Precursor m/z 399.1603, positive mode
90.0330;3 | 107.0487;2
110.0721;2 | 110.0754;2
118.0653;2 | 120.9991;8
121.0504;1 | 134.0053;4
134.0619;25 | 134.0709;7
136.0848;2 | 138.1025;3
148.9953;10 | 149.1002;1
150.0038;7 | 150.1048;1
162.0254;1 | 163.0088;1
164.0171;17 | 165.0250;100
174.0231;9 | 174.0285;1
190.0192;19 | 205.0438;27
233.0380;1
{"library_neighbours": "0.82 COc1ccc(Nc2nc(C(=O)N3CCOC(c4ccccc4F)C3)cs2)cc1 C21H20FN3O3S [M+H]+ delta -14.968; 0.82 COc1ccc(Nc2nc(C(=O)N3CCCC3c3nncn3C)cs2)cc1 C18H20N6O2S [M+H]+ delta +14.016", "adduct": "[M+H]+", "candidate_formulas": "C19H22N6O2S (+1.3 ppm), C11H21ClF2N10O2 (+6.2 ppm), C15H24F2N2O8 (+7.4 ppm), C14H20F2N10S (-7.8 ppm); 138 CHNOPSFCl formulas within 10 ppm", "formula": "C19H22N6O2S", "fragments": "205.0438 C10H9N2OS+; 164.0171 C8H6NOS+; 148.9953 C7H3NOS+; 138.1025 C7H12N3+; 134.0709 C7H8N3+", "smiles": "C1CCC(c2nncn2C)CN1C(=O)c1csc(Nc2ccc(OC)cc2)n1", "instrument": "Bruker timsTOF Pro 2", "collision_energy": "60 eV", "ccs": "196.1"}
